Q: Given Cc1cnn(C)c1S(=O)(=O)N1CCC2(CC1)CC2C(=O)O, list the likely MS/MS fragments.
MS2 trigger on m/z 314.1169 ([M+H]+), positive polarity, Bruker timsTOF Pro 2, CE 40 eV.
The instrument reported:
                m/z  relative abundance                 Ion
            159.023                 100
            111.056                  62
            188.050                  29         C6H10N3O2S+
             81.070                  27               C6H9+
             95.061                  17             C5H7N2+
             97.076                  16             C5H9N2+
            108.081                  15             C7H10N+
             96.068                  14             C5H8N2+
